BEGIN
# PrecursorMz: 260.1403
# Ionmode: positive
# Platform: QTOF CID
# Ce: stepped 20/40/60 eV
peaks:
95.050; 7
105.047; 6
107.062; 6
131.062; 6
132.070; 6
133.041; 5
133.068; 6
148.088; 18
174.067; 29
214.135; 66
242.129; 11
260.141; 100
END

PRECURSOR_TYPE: [M+H]+
Calculate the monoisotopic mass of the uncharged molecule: 259.1321
Determine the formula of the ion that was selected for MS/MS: C14H18N3O2+
Which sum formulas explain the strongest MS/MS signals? 242.129 C14H16N3O+; 214.135 C13H16N3+; 174.067 C9H8N3O+; 148.088 C8H10N3+; 95.050 C6H7O+
m/z 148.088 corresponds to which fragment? C8H10N3+
Neutral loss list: H2O (water) to 242.129
Which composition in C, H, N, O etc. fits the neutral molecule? C14H17N3O2
Unsaturation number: 8
Substructures: amide, alcohol, benzene ring, pyrazole
Annotation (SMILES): Cc1n[nH]c2cc(NC(=O)C3(O)CCCC3)ccc12
